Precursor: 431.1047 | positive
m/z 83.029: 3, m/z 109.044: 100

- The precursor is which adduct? [M+H]+
- MolecularFormula: C19H18F4N2O3S
- Assign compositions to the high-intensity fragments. 109.044 C7H6F+
- IHD? 10
- Enter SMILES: O=C1CC(CNS(=O)(=O)c2cccc(C(F)(F)F)c2)CN1Cc1ccc(F)cc1
- Instrument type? Orbitrap ID-X
- Collision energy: NCE 60
